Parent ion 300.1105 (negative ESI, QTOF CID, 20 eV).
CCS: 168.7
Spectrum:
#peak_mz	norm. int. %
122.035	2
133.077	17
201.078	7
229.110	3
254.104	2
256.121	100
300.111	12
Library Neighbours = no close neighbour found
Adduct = [M-H]-
Neutral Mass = 301.1175
Formula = C14H15N5O3
Smiles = O=C(O)Cn1cc(NC(=O)c2ccc(NC3CC3)nc2)cn1
Name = 2-{4-[6-(cyclopropylamino)pyridine-3-amido]-1H-pyrazol-1-yl}acetic acid
